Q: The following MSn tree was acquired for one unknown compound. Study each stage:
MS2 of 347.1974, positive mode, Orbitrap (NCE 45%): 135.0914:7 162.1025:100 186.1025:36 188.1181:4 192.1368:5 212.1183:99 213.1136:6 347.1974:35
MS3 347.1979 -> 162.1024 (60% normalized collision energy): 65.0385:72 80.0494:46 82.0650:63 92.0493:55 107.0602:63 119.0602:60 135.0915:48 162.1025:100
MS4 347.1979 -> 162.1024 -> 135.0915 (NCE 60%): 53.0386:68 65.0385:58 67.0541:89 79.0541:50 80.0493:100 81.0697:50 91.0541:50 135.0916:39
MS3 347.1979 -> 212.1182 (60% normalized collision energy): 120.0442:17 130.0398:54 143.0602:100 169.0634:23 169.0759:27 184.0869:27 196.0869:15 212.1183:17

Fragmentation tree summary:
C20H23N6+ -(C11H11N3)-> C9H12N3+ -(CHN)-> C8H11N2+
C20H23N6+ -(C7H9N3)-> C13H14N3+
Q: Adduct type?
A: [M+H]+
Q: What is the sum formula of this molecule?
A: C20H22N6
Q: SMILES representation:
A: Cc1nc2ccccc2nc1N1CCN(c2ncnc3c2CCC3)CC1
